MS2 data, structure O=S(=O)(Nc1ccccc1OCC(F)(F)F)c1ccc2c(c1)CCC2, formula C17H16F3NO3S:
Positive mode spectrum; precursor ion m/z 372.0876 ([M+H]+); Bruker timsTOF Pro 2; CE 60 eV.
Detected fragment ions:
- HIGH [>30%]: 108.0450 80.0500
- MID [5-30%]: 115.0548 91.0547 117.0705
- LOW [<5%]: 191.0556
